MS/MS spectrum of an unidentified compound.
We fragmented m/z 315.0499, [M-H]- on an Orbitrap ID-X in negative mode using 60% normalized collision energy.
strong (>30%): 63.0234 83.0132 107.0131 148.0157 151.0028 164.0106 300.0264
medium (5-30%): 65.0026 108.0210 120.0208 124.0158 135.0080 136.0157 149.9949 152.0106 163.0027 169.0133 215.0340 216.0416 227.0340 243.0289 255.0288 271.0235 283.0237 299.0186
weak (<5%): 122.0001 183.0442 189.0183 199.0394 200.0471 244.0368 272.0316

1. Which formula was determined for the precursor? C16H11O7-
2. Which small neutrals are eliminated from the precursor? CH3 (a methyl radical) to 300.0264
3. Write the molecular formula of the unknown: C16H12O7
4. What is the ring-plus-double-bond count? 11
5. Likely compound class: Phenylpropanoids and polyketides / Flavonoids
6. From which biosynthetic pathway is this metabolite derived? Shikimates and Phenylpropanoids / Flavonoids / Flavonols
7. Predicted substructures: phenol; methoxy; benzene ring
8. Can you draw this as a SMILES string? Oc1cc(O)c2c(=O)c(O)c(-c3ccc(OC)c(O)c3)oc2c1
9. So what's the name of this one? Tamarixetin
